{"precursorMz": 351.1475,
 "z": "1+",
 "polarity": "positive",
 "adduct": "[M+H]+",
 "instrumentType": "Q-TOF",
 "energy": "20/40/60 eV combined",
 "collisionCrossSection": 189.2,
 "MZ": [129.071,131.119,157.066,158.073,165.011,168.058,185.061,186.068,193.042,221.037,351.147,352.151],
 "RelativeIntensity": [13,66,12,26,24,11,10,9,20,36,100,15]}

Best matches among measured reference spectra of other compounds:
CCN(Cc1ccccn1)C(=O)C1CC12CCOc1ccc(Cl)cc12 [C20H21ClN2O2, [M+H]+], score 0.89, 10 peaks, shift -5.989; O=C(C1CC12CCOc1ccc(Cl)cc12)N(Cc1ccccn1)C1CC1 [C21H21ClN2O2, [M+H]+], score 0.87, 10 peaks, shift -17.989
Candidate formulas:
C18H23ClN2O3 (+1.4 ppm), C11H20ClFN8O2 (+5.8 ppm), C11H19F5N4O3 (+7.1 ppm); 71 CHNOPSFCl formulas within 10 ppm
Q: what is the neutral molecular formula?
C18H23ClN2O3
What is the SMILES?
O=C(C1CC12CCOc1ccc(Cl)cc12)N1CCN(CCO)CC1
